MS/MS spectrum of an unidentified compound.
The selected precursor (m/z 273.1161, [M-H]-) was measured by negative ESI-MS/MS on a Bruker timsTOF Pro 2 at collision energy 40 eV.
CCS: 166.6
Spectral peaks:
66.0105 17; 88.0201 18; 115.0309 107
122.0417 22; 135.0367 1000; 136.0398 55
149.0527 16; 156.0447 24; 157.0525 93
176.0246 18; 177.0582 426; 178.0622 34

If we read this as [M-H]-, the neutral should be 273.1161 + 1.0073 = 274.1234 Da.
Taking C14H15FN4O from the 21 candidates at 10 ppm (+1.4 ppm error, RDBE 9).
Subformula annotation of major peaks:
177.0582 C8H6FN4-, loss of C6H8O
157.0525 C8H5N4-, loss of C6H9FO
Each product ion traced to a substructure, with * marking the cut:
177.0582 *Nc1ccc(-n2cncn2)c(F)c1
157.0525 *Nc1ccc(-n2cncn2)c(*)c1
Record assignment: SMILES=O=C(Nc1ccc(-n2cncn2)c(F)c1)C1CC1(C)C; formula=C14H15FN4O
